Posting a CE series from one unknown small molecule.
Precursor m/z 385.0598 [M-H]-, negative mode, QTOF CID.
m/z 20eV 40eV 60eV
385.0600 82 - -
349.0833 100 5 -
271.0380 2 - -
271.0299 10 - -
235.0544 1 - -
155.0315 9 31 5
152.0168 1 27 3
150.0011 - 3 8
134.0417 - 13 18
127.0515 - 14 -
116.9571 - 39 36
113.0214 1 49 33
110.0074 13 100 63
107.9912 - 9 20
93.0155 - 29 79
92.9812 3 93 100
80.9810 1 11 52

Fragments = 349.0833 C17H15F2N2O2S-; 155.0315 C8H5F2O-; 152.0168 C7H6NOS-; 134.0417 C8H5FN-; 127.0515 C5H7N2O2-; 116.9571 C4H2ClS-; 113.0214 C6H3F2-; 110.0074 C5H4NS-
Formula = C17H17ClF2N2O2S
Smiles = O=C(CN1CCOC(c2ccc(F)cc2F)C1)NCc1ccc(Cl)s1
